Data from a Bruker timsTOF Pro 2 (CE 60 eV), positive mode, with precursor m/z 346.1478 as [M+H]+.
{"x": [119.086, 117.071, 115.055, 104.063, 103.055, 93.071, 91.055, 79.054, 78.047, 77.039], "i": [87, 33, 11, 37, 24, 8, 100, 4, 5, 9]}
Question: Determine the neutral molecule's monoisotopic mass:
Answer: 345.1399
Question: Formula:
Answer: C19H23NO3S
Question: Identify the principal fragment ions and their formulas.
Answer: 119.086 C9H11+; 117.071 C9H9+; 104.063 C8H8+; 103.055 C8H7+; 91.055 C7H7+
Question: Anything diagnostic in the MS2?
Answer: 91.055 = benzyl/tropylium, 77.039 = phenyl
Question: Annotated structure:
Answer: CCc1ccc(CNC(=O)Cc2cccc(S(=O)(=O)CC)c2)cc1
